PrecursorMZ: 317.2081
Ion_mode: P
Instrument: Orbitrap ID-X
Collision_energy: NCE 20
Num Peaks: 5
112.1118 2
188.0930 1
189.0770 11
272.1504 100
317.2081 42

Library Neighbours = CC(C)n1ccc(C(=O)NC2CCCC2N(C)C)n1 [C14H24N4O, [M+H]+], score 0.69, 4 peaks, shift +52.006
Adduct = [M+H]+
Neutral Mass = 316.2012
Candidate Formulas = C16H24N6O (-1.1 ppm), C8H26ClFN10 (-2.0 ppm), C11H24F4N6 (+3.1 ppm), C13H25FN6O2 (-4.7 ppm); 8 CHNOPSFCl formulas within 5 ppm
Formula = C16H24N6O
Precursor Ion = C16H25N6O+
Neutral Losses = C2H7N (dimethylamine or ethylamine) to 272.1504
Smiles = Cc1nn(C)c(-n2cccn2)c1C(=O)NC1CCCC1N(C)C
